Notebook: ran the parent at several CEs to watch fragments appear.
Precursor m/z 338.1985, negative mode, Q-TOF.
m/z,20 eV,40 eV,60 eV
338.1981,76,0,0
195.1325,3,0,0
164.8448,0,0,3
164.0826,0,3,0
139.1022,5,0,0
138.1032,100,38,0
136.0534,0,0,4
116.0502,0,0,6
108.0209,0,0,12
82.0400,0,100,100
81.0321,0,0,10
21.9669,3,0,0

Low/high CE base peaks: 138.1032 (C7H12N3-) / 82.0400 (C3H4N3-).
- What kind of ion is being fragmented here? [M-H]-
- Major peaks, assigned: 138.1032 C7H12N3-; 108.0209 C4H2N3O-; 82.0400 C3H4N3-
- Proposed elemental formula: C19H25N5O
- 2D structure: CCC(C)n1nccc1NC(=O)C(C)N(C)Cc1ccc(C#N)cc1
